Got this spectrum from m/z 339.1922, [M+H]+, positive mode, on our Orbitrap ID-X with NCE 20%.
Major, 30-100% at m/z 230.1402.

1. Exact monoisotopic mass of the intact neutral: 338.1855
2. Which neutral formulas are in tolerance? C17H32ClFOS (+0.8 ppm), C18H22N6O (-1.7 ppm), C20H25F3O (-2.4 ppm), C15H31FN2OS2 (-3.7 ppm); 18 CHNOPSFCl formulas within 5 ppm
3. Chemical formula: C18H22N6O
4. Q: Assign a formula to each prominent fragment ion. 230.1402 C12H16N5+
5. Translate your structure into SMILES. Cc1cnccc1OCC1CCN(c2ncnc3c2ncn3C)CC1
